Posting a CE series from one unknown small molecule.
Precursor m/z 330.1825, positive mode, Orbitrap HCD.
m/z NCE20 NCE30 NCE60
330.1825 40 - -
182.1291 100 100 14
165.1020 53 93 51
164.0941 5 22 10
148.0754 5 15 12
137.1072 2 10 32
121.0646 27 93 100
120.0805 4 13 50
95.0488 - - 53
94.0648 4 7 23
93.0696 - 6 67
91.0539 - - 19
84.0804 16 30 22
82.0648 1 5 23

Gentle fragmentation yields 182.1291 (C9H16N3O+) as the main ion, while stronger fragmentation makes 121.0646 (C8H9O+) the main ion.
ADDUCT	[M+H]+
FRAGMENTS	182.1291 C9H16N3O+, 165.1020 C9H13N2O+, 164.0941 C9H12N2O+, 148.0754 C9H10NO+, 137.1072 C8H13N2+, 121.0646 C8H9O+, 120.0805 C8H10N+, 95.0488 C6H7O+
FORMULA	C18H23N3O3
SMILES	Cc1c(C2CCN(C(=O)C(C)Oc3ccccc3)CC2)noc1N
NAME	1-[4-(5-AMINO-4-METHYL-1,2-OXAZOL-3-YL)PIPERIDIN-1-YL]-2-PHENOXYPROPAN-1-ONE
